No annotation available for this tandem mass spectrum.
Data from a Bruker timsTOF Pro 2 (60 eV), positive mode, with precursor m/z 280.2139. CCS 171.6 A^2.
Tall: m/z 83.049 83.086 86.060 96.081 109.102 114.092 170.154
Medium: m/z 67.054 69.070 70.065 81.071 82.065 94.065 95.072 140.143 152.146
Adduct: [M+H]+
State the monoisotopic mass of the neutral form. 279.2059
Formula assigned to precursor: C14H26N5O+
Major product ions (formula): 170.154 C10H20NO+, 114.092 C6H12NO+, 96.081 C6H10N+, 86.060 C4H8NO+, 83.086 C6H11+
What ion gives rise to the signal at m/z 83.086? C6H11+
Neutral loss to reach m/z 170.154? C4H6N4
Formula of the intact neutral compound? C14H25N5O
What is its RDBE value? 5
List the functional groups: alcohol, tertiary amine, piperidine
Structure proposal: CC(C)(C)C1CCN(Cc2nnnn2C2CC2)CC1O
What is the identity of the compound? 4-tert-butyl-1-[(1-cyclopropyl-1H-1,2,3,4-tetrazol-5-yl)methyl]piperidin-3-ol
